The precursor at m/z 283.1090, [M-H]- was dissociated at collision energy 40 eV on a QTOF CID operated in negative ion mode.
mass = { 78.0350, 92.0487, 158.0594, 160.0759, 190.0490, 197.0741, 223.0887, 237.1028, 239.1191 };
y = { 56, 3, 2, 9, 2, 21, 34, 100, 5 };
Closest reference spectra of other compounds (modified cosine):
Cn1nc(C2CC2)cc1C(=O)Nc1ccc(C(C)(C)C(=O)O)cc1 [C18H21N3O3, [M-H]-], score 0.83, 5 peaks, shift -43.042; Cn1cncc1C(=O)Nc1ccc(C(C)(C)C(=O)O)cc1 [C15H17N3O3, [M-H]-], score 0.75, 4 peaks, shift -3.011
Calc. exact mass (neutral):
284.1161
Which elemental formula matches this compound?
C16H16N2O3
The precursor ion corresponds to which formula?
C16H15N2O3-
Identify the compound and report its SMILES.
CC(C)(C(=O)O)c1ccc(NC(=O)c2ccncc2)cc1
